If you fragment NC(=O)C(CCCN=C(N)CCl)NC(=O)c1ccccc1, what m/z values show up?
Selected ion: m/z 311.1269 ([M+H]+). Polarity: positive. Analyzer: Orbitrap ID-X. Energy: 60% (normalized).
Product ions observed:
  105.0333, Intensität 100 (C7H5O+)
  70.0649, Intensität 43 (C4H8N+)
  98.0599, Intensität 16 (C5H8NO+)
  95.0490, Intensität 14
  71.0490, Intensität 12 (C4H7O+)
  147.0683, Intensität 8 (C6H12ClN2+)
  72.0806, Intensität 6 (C4H10N+)
  55.0541, Intensität 4
  122.0600, Intensität 4 (C7H8NO+)
  77.0384, Intensität 3 (C6H5+)
  75.9947, Intensität 3 (C2H3ClN+)
  99.0439, Intensität 3
